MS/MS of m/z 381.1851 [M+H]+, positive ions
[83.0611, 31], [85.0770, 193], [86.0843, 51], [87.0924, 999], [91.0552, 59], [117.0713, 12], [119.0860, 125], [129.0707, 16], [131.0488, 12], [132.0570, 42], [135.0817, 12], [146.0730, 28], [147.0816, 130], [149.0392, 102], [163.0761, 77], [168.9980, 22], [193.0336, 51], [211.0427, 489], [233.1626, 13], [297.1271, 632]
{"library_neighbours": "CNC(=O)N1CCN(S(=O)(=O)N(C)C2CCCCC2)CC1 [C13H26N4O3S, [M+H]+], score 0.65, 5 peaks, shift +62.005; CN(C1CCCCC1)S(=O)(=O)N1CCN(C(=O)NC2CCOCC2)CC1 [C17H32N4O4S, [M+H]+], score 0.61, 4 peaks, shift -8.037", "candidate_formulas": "C17H22F2N6O2 (+1.6 ppm), C19H28N2O4S (+2.2 ppm), C15H30ClN4O3P (+9.0 ppm); 78 CHNOPSFCl formulas within 10 ppm", "formula": "C19H28N2O4S", "groups": "amide, sulfonamide, benzene ring, piperazine", "smiles": "C1CN(C(=O)C(C)(C)C)CCN1S(=O)(=O)c1cccc2c1OC(C)(C)C2", "instrument": "Bruker timsTOF Pro 2", "collision_energy": "40 eV", "ccs": "189.8"}
